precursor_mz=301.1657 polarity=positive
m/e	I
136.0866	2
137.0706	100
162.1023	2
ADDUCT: [M+H]+
FORMULA: C16H20N4O2
FRAGMENTS: 137.0706 C7H9N2O+
NAME: 2-methyl-4-{[1-(1,3,5-trimethyl-1H-pyrazole-4-carbonyl)azetidin-3-yl]oxy}pyridine
SMILES: Cc1cc(OC2CN(C(=O)c3c(C)nn(C)c3C)C2)ccn1
INSTRUMENT: Orbitrap ID-X
COLLISION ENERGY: NCE 60%
